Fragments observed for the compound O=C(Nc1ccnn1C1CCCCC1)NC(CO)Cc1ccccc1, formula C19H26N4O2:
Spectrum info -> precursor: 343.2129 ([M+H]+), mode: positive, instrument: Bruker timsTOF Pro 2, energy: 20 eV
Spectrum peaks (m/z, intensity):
> 30 %: 152.107 [C9H14NO+], 192.114 [C10H14N3O+], 261.135 [C13H17N4O2+], 343.213 [C19H27N4O2+]
5–30 %: 84.056 [C3H6N3+], 110.035 [C4H4N3O+], 117.070 [C9H9+], 134.097 [C9H12N+]
Collision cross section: 183.8
